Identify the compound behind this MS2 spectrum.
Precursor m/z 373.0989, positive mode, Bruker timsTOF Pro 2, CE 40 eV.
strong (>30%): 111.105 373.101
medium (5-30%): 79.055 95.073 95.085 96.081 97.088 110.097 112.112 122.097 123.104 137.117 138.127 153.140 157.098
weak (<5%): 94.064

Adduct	[M+H]+
Neutral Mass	372.0911
Precursor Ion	C16H22ClN2O4S+
Fragments	153.140 C9H17N2+; 111.105 C7H13N+; 110.097 C7H12N+
Formula	C16H21ClN2O4S
Smiles	CN1CCCC2(CCN(S(=O)(=O)c3ccc(C(=O)O)cc3Cl)C2)C1
